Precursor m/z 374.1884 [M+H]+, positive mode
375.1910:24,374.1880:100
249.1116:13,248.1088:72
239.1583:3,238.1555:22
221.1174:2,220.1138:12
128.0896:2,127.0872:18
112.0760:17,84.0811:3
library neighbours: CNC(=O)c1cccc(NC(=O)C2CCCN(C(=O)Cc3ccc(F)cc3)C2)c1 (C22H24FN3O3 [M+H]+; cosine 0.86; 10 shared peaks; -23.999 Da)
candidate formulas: C20H24FN3O3 (+2.6 ppm), C17H29Cl2N5 (+3.0 ppm), C15H30F2NO5P (-4.9 ppm); 67 CHNOPSFCl formulas within 10 ppm
formula: C20H24FN3O3
rdbe: 10
smiles: Cc1cc(CN(C)C(=O)C2CCCN(C(=O)Cc3ccc(F)cc3)C2)no1
instrument: Bruker timsTOF Pro 2
collision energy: 20 eV
ccs: 176.2
